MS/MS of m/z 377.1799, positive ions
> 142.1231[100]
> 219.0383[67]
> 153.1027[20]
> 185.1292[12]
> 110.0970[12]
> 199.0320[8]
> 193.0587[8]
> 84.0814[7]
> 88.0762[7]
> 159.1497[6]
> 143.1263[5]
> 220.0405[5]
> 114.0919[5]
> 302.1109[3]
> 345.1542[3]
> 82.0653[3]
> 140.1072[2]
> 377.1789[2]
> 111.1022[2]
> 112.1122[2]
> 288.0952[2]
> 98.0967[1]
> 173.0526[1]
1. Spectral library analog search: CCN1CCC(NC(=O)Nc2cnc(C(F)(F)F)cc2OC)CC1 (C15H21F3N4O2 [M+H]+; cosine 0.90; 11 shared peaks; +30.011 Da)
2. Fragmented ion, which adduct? [M+H]+
3. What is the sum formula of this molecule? C16H23F3N4O3
4. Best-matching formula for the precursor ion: C16H24F3N4O3+
5. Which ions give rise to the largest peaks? 219.0383 C8H6F3N2O2+; 185.1292 C9H17N2O2+; 153.1027 C8H13N2O+; 142.1231 C8H16NO+; 110.0970 C7H12N+
6. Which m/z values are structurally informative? 84.0814 = tetrahydropyridinium (piperidine type)
7. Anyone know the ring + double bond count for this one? 6
8. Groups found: methoxy, tertiary amine, urea, pyridine, piperidine, trifluoromethyl
9. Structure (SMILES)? COCCN1CCC(NC(=O)Nc2cnc(C(F)(F)F)cc2OC)CC1
10. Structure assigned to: 1-[4-methoxy-6-(trifluoromethyl)pyridin-3-yl]-3-[1-(2-methoxyethyl)piperidin-4-yl]urea
11. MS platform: Bruker timsTOF Pro 2
12. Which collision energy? 40 eV
13. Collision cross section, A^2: 188.9
